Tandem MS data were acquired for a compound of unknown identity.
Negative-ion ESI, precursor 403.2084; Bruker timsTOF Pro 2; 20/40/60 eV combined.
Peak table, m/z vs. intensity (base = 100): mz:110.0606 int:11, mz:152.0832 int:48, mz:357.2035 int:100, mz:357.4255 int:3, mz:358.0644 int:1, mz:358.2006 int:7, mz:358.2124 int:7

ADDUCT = [M+HCOO]-
FORMULA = C18H26N6O2
SMILES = COCc1nc(C)cc(NCC2CCC(=O)N(C)C2c2cnn(C)c2)n1
